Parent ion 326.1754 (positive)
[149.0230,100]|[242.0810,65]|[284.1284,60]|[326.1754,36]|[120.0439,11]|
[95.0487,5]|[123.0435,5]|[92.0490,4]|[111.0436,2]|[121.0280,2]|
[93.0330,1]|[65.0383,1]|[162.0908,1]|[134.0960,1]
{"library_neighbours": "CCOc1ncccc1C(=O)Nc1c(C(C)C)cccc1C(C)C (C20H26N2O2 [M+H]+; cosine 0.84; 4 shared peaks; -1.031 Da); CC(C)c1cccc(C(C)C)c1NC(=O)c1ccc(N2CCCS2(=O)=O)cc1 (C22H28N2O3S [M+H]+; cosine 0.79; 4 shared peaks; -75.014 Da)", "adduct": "[M+H]+", "neutral_mass": "325.1678", "candidate_formulas": "C20H23NO3 (+1.0 ppm), C18H25F2NS (+1.7 ppm), C14H29Cl2N3O (-2.0 ppm), C10H21F2N7O3 (+2.2 ppm), C17H24FNO4 (-2.5 ppm); 14 CHNOPSFCl formulas within 5 ppm", "formula": "C20H23NO3", "smiles": "c1(C(C)C)cccc(C(C)C)c1NC(=O)c1ccc2c(c1)OCO2", "instrument": "Orbitrap ID-X", "collision_energy": "merged NCE 20/30/60"}
